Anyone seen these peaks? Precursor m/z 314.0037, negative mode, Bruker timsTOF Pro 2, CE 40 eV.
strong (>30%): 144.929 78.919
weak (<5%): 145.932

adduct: [M-H]-
neutral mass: 315.0106
formula: C12H14BrNO4
precursor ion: C12H13BrNO4-
rdbe: 6
groups: carboxylic acid; amide; piperidine; furan; aryl bromide
smiles: CC1CCC(C(=O)O)CN1C(=O)c1occc1Br
